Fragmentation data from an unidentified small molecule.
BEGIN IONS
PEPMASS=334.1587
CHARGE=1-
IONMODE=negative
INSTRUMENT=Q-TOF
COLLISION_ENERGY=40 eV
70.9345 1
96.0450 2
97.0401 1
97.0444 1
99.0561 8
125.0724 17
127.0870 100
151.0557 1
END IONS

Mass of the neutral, [M-H]- basis: 334.1587 + 1.0073 = 335.1660 Da
Taking C17H25N3O2S from the 38 candidates at 10 ppm (-2.3 ppm error, RDBE 7).
MS2 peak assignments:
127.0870 C6H11N2O-, loss of C11H13NOS
125.0724 C6H9N2O-, loss of C11H15NOS
99.0561 C4H7N2O-, loss of C13H17NOS
Fragment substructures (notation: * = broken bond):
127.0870 *N1CCCC1C(=O)NC
125.0724 *N1CCCC1C(=O)NC
Compound: CNC(=O)C1CCCN1C(=O)NCc1cc2c(s1)CCCCC2; Formula: C17H25N3O2S
